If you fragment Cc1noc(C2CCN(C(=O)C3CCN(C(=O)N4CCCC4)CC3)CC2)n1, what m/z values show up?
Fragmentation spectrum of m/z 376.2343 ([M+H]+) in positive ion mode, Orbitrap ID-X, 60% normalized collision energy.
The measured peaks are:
55.0542 36 | 56.0131 6 | 65.0386 4 | 67.0542 100 | 69.0447 5 | 82.0651 8 | 83.0240 18 | 84.0808 13 | 94.0651 7 | 95.0492 6 |
98.0601 43 | 110.0601 28 | 112.0757 16 | 123.0917 6 | 151.0867 16 | 168.1133 45 | 178.1228 13 | 194.0926 18 | 262.1552 22 | 305.1611 5
